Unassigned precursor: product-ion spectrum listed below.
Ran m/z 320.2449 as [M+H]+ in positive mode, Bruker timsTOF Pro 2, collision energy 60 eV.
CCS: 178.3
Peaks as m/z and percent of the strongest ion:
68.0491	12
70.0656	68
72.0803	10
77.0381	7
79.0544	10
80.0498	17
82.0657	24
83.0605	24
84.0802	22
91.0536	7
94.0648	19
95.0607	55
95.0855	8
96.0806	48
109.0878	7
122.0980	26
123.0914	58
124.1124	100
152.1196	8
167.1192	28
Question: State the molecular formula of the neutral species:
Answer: C17H29N5O
Question: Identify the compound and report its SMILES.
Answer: Cc1cnn(CC(C)NCC(=O)NC2CCN(C3CC3)CC2)c1
